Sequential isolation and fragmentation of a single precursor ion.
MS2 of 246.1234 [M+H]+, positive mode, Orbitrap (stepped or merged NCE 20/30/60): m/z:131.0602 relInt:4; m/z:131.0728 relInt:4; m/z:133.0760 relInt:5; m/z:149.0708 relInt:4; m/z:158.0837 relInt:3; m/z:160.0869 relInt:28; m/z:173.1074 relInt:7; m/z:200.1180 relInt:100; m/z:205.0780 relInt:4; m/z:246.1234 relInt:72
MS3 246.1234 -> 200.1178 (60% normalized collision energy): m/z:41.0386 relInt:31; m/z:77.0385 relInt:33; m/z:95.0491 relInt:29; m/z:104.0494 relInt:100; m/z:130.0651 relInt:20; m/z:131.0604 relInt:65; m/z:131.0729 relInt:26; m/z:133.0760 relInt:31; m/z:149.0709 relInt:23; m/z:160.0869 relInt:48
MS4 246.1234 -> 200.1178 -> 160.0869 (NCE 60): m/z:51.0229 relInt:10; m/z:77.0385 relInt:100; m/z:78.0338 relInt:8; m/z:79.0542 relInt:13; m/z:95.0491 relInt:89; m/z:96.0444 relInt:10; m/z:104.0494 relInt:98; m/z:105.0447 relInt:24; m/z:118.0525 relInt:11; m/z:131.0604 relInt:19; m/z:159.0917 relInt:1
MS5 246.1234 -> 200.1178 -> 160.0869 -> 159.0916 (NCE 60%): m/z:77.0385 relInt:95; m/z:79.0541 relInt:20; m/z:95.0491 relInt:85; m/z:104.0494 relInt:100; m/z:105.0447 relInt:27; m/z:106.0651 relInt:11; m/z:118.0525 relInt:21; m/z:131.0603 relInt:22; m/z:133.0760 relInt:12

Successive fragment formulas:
C13H16N3O2+ -(CH2O2)-> C12H14N3+ -(C3H4)-> C9H10N3+
FORMULA: C13H15N3O2
SMILES: Cc1cc(C)c2c(C3CC3)nn(CC(=O)O)c2n1
